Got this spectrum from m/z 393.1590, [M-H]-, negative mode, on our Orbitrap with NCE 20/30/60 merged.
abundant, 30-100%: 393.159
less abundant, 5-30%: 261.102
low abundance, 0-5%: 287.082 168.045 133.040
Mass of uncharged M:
394.1681
Which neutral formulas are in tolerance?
C9H25F3N10S2 (+1.4 ppm), C14H22N10O2S (+3.8 ppm), C13H29F2N2O7P (-4.5 ppm), C26H22N2O2 (-4.7 ppm); 57 CHNOPSFCl formulas within 5 ppm
Deduce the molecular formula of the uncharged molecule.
C26H22N2O2
Write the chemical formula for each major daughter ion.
287.082 C18H11N2O2-, 261.102 C17H13N2O-, 168.045 C11H6NO-
Compound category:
Naphthalenes / Naphthols and derivatives
Substance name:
Salermide
Which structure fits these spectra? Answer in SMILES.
CC(C(=O)Nc1cccc(N=Cc2c(O)ccc3ccccc23)c1)c1ccccc1
